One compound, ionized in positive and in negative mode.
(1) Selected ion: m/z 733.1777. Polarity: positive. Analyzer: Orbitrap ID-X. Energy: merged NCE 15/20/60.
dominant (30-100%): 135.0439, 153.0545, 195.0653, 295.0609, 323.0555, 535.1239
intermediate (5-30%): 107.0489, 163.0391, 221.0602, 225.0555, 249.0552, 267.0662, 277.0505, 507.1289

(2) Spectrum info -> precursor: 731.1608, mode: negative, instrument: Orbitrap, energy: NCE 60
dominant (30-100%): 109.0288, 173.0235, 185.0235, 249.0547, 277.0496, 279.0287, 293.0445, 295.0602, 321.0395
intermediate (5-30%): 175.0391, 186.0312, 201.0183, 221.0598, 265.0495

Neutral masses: 732.1704 from 733.1777 as [M+H]+, 732.1681 from 731.1608 as [M-H]-.
- Write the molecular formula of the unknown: C37H32O16
- Assign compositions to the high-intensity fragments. from the [M+H]+ precursor, 323.0555 C18H11O6+, 295.0609 C17H11O5+, 195.0653 C10H11O4+, 153.0545 C8H9O3+, 135.0439 C8H7O2+
- Likely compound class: 2-arylbenzofuran flavonoids
- Which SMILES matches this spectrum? COC(=O)C(Cc1ccc(O)c(O)c1)OC(=O)C=Cc1ccc(O)c2c1C(C(=O)OC(Cc1ccc(O)c(O)c1)C(=O)O)C(c1ccc(O)c(O)c1)O2
- Proposed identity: 9'-Methyl lithospermate B
